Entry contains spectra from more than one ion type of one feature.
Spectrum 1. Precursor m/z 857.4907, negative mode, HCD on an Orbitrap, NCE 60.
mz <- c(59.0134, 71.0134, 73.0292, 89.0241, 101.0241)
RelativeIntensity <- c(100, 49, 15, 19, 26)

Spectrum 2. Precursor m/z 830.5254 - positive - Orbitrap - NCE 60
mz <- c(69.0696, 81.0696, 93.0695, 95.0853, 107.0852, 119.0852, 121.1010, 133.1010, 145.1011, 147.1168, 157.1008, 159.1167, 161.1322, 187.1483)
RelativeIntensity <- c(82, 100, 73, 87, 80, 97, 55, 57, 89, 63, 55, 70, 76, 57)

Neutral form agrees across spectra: 812.4925 from 857.4907 as [M+HCOO]-; 812.4916 from 830.5254 as [M+NH4]+.
Formula	C43H72O14
Fragments	from the [M+NH4]+ precursor, 145.1011 C11H13+; 119.0852 C9H11+; 95.0853 C7H11+; 81.0696 C6H9+; 69.0696 C5H9+
Class	Steroids and steroid derivatives / Steroidal glycosides
Np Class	Terpenoids > Triterpenoids > Cucurbitane triterpenoids
Name	Karaviloside V
Smiles	COC1C=C2C(CCC(OC3OC(CO)C(O)C(O)C3O)C2(C)C)C2(C)CCC3(C)C(C(C)C(O)C(C=C(C)C)OC4OC(CO)C(O)C(O)C4O)CCC3(C)C12
Main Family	Cucurbitaceae
